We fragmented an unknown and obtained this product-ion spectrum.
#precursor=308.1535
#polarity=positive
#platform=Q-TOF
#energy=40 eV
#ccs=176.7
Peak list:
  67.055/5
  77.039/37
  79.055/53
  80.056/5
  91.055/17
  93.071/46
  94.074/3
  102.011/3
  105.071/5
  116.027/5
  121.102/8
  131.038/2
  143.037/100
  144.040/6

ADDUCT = [M+H]+
FORMULA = C16H22ClN3O
SMILES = Cc1nn(CC(=O)N2CC3(CCC3)C2C2CC2)c(C)c1Cl
NAME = 2-(4-chloro-3,5-dimethyl-1H-pyrazol-1-yl)-1-{1-cyclopropyl-2-azaspiro[3.3]heptan-2-yl}ethan-1-one
